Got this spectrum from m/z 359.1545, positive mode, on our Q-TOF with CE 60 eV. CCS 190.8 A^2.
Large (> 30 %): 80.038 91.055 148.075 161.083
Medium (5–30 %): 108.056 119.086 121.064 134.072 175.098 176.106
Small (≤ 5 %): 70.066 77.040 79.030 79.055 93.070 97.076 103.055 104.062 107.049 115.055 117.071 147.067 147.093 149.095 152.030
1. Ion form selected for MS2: [M+H]+
2. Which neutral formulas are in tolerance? C13H25F2N2O5P (+0.9 ppm), C18H22N4O2S (+2.4 ppm), C20H23ClN2O2 (+6.8 ppm), C23H22N2S (-8.8 ppm), C14H24F2O8 (+9.2 ppm); 77 CHNOPSFCl formulas within 10 ppm
3. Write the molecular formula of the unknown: C18H22N4O2S
4. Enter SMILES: CC(C)c1ccc(S(=O)(=O)Nc2ccc3nnc(C(C)C)n3c2)cc1
